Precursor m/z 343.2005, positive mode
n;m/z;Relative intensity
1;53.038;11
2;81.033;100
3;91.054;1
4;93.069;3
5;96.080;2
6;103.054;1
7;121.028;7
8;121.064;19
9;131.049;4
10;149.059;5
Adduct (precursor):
[M+H]+
Formula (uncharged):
C20H26N2O3
What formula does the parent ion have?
C20H27N2O3+
Assign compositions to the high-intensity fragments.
149.059 C9H9O2+, 121.064 C8H9O+, 121.028 C7H5O2+, 81.033 C5H5O+, 53.038 C4H5+
Structural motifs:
amide; tertiary amine; benzene ring; piperidine; furan
Give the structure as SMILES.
CCOc1ccccc1C(=O)NCC1CCN(Cc2ccco2)CC1
Instrument:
Orbitrap ID-X
Which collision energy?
NCE 60%
